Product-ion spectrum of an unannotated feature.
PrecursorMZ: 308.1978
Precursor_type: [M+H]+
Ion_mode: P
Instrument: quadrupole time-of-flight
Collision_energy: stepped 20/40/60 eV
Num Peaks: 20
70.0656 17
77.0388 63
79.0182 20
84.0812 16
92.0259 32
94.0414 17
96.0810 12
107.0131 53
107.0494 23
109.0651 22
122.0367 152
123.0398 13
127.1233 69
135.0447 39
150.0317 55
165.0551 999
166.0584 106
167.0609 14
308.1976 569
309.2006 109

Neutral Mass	307.1896
Precursor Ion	C16H26N3O3+
Fragments	165.0551 C9H9O3+, 135.0447 C8H7O2+, 127.1233 C7H15N2+, 77.0388 C6H5+
Diagnostic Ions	135.0447 = methylenedioxybenzyl or methoxybenzoyl, 77.0388 = phenyl
Formula	C16H25N3O3
Rdbe	6
Groups	amide; methoxy; tertiary amine; benzene ring; piperazine
Smiles	COc1ccc(C(=O)NCC2CN(C)CCN2C)c(OC)c1
